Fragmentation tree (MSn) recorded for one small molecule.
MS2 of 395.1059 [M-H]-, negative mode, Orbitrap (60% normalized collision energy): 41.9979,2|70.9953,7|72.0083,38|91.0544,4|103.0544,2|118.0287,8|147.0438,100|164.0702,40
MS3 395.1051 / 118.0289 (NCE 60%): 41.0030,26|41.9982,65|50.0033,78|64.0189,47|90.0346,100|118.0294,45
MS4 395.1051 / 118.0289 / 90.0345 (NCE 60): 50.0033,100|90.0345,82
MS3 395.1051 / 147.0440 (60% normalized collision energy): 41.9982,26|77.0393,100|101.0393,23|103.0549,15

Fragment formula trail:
C21H19N2O4S-, minus C12H12N2O2S gives C9H7O2-
formula	C21H20N2O4S
smiles	c1cccc(-c2nc(CC(=O)NC(Cc3ccccc3)C(=O)O)cs2)c1OC
